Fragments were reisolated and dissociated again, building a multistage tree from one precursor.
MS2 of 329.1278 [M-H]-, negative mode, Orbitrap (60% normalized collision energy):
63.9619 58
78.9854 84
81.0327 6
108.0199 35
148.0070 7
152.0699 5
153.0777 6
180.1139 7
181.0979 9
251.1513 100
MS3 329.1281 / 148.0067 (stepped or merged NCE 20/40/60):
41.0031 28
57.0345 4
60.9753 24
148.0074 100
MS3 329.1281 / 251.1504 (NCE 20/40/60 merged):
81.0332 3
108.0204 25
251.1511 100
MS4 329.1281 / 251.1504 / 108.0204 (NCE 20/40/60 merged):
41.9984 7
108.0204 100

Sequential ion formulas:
C13H21N4O4S-, minus C9H15N3O gives C4H6NO3S-
C13H21N4O4S-, minus CH2O2S gives C12H19N4O2-, minus C8H17NO gives C4H2N3O-
{"formula": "C13H22N4O4S", "smiles": "CN(CC(=O)Nc1cnn(CC2CCOCC2)c1)S(C)(=O)=O"}
